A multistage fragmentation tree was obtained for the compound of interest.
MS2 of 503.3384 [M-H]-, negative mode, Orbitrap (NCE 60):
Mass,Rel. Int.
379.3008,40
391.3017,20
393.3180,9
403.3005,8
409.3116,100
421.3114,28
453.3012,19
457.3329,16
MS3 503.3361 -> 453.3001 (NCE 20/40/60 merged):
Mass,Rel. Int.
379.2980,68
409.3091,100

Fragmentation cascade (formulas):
C30H47O6- -(CH6O2)-> C29H41O4-
FORMULA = C30H48O6
NP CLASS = Terpenoids; Triterpenoids; Oleanane triterpenoids
SMILES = C(O)C1(C)C(O)C(O)CC2(C)C1CCC1(C)C2CC=C2C3C(O)C(C)(C)CCC3(C(=O)O)CCC21C
NAME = arjungenin
